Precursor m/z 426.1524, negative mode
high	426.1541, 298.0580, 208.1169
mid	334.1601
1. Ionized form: [M-H]-
2. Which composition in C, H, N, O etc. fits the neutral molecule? C19H29N3O4S2
3. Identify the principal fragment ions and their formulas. 298.0580 C13H16NO3S2-
4. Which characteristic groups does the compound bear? amide; sulfone; piperazine; thiazole
5. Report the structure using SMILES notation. CC(=O)N1CCN(C(=O)C(C)S(=O)(=O)Cc2csc(C3CCCCC3)n2)CC1
6. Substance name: 1-(4-acetylpiperazin-1-yl)-2-[(2-cyclohexyl-1,3-thiazol-4-yl)methanesulfonyl]propan-1-one
7. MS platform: Bruker timsTOF Pro 2
8. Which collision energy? 20 eV
9. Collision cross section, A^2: 201.5
